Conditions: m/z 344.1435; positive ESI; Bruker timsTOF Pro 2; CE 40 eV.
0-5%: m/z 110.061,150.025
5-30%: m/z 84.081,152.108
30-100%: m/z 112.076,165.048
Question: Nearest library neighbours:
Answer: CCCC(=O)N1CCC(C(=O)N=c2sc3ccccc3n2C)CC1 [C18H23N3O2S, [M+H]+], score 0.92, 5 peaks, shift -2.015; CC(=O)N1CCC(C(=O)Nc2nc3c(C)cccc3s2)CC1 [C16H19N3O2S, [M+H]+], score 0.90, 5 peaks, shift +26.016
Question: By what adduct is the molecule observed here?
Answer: [M+H]+
Question: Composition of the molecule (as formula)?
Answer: C18H21N3O2S
Question: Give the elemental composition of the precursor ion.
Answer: C18H22N3O2S+
Question: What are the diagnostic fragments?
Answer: 84.081 = tetrahydropyridinium (piperidine type)
Question: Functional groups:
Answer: amide, benzene ring, piperidine, thiazole
Question: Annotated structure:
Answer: Cn1c(=NC(=O)C2CCN(C(=O)C3CC3)CC2)sc2ccccc21
